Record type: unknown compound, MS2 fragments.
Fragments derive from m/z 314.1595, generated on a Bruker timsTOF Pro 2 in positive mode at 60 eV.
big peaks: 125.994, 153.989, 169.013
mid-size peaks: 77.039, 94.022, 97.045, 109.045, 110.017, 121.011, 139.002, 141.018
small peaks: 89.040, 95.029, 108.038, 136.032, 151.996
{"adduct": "[M+H]+", "formula": "C16H24FNO2S", "smiles": "CSc1cccc(F)c1C(=O)NC(CO)CCC(C)(C)C"}
